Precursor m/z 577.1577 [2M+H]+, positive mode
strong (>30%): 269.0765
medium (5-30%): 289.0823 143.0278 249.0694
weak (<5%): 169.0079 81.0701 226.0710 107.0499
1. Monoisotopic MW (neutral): 288.0744
2. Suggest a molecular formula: C12H14F2N2O2S
3. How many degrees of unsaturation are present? 6
4. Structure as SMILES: C(=O)(CC1CCCC1(F)F)Nc1csc(C(N)=O)c1
5. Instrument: Bruker timsTOF Pro 2
6. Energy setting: 40 eV
7. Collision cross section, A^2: 225.9
